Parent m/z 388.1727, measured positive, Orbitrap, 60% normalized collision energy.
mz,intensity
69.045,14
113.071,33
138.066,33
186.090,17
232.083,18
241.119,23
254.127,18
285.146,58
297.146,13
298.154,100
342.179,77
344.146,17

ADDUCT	[M+H]+
FORMULA	C17H21N7O4
SMILES	O=[N+]([O-])c1ccc(Nc2nc(N3CCOCC3)nc(N3CCOCC3)n2)cc1
